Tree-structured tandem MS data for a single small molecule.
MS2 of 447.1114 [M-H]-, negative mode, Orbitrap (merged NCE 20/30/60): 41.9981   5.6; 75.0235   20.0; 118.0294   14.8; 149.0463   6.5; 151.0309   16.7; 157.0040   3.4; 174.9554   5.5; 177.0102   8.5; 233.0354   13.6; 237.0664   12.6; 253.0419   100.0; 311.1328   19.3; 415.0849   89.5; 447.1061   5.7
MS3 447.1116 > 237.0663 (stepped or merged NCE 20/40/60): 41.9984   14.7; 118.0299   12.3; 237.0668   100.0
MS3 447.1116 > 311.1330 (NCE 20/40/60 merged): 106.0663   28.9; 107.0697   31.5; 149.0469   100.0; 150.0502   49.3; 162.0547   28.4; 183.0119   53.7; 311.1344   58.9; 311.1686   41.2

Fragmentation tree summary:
C23H16FN4O5- -(C9H7FN2O3)-> C14H9N2O2-
Formula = C23H17FN4O5
Smiles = COC(=O)Nc1cc(NC(=O)c2ccc3c(=O)n(-c4ccccc4)c(=O)[nH]c3c2)ccc1F
